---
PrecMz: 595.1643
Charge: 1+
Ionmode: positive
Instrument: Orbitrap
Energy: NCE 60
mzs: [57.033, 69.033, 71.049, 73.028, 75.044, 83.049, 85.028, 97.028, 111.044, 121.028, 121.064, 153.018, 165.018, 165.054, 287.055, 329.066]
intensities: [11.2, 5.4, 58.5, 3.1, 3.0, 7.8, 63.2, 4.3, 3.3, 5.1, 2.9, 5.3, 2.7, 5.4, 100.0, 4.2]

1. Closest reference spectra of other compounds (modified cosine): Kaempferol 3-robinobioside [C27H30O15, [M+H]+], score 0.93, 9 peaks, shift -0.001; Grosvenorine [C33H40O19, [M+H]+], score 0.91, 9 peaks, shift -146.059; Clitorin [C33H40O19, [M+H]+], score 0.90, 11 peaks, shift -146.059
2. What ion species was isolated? [M+H]+
3. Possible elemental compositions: C16H29ClF6N8O5S (-0.7 ppm), C27H30O15 (-2.4 ppm), C18H32FN4O15P (-2.6 ppm); 452 CHNOPSFCl formulas within 5 ppm
4. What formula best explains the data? C27H30O15
5. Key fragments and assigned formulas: 287.055 C15H11O6+, 85.028 C4H5O2+, 83.049 C5H7O+, 71.049 C4H7O+, 57.033 C3H5O+
6. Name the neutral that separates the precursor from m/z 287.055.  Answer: C12H20O9
7. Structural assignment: CC1OC(Oc2c(-c3ccc(O)cc3)oc3cc(O)cc(O)c3c2=O)C(OC2OC(CO)C(O)C(O)C2O)C(O)C1O
8. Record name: Kaempferol-3-O-glucosyl(1-2)rhamnoside
9. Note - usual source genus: Ginkgo
